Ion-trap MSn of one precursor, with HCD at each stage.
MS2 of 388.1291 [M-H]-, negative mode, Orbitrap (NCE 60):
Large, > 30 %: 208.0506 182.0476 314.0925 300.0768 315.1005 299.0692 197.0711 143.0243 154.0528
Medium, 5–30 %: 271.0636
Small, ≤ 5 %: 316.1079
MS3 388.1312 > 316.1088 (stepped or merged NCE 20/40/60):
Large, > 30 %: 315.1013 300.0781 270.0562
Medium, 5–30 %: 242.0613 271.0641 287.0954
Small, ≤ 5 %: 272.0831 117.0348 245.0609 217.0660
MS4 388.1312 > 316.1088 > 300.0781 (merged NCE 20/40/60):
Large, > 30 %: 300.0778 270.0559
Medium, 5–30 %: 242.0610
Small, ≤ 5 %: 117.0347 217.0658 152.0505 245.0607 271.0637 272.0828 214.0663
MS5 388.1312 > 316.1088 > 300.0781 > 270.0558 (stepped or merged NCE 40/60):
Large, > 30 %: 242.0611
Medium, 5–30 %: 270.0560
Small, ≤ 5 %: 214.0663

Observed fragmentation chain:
C22H18N3O4- -(C3H4O2)-> C19H14N3O2- -(CH4)-> C18H10N3O2- -(H2N2)-> C18H8NO2-
Provide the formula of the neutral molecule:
C22H19N3O4
Inferred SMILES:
CCOc1ccc(-c2[nH]nc3nc(-c4cccc(OC)c4)cc(C(=O)O)c23)cc1
